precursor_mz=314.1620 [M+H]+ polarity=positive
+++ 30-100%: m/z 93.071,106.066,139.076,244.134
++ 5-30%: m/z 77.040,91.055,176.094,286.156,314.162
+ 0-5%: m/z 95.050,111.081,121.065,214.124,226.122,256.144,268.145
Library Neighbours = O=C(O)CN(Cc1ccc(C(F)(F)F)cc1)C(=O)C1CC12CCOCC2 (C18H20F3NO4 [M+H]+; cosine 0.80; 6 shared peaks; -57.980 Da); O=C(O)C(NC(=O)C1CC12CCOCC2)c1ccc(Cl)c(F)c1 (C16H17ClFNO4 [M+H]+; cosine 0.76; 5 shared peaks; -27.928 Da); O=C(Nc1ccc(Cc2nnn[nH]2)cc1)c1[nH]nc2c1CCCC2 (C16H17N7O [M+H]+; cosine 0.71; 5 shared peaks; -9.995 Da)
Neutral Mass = 313.1539
Formula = C16H19N5O2
Rdbe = 10
Smiles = O=C(Nc1ccc(Cc2nnn[nH]2)cc1)C1CC12CCOCC2
Name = N-{4-[(1H-1,2,3,4-tetrazol-5-yl)methyl]phenyl}-6-oxaspiro[2.5]octane-1-carboxamide
Instrument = Bruker timsTOF Pro 2
Collision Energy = 20 eV
Ccs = 182.2
